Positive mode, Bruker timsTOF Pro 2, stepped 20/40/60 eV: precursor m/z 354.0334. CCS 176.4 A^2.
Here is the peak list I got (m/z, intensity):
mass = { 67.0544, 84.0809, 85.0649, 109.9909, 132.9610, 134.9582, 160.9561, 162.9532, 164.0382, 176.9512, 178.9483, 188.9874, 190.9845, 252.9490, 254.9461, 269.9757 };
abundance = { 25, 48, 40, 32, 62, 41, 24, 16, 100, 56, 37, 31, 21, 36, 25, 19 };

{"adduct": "[M+H]+", "precursor_ion": "C13H18Cl2NO4S+", "fragments": "252.9490 C8H7Cl2O3S+, 164.0382 C5H10NO3S+, 132.9610 C5H3Cl2+, 85.0649 C5H9O+, 84.0809 C5H10N+", "formula": "C13H17Cl2NO4S", "smiles": "CCOc1cc(Cl)c(S(=O)(=O)NCC2CCCO2)cc1Cl", "name": "2,5-dichloro-4-ethoxy-N-[(oxolan-2-yl)methyl]benzene-1-sulfonamide"}
